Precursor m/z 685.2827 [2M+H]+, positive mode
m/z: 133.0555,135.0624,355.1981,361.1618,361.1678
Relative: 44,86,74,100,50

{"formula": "C19H19FN2O3", "instrument": "Bruker timsTOF Pro 2", "collision_energy": "60 eV", "ccs": "246.7"}
